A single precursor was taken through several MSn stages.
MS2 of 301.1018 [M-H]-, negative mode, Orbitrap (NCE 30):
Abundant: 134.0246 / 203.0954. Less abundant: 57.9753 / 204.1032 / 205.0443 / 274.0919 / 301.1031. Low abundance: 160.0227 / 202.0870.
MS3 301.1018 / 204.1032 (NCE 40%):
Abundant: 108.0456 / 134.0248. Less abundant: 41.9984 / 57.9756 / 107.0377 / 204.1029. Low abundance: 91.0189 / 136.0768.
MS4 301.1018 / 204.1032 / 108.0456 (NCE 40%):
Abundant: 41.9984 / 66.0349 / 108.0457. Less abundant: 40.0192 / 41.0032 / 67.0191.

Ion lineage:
C16H17N2O2S-, minus C4H3NS gives C12H14NO2-, minus C6H8O gives C6H6NO-
- Which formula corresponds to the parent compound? C16H18N2O2S
- Annotation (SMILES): O=C(Nc1cccc(OCc2cscn2)c1)C1CCCC1
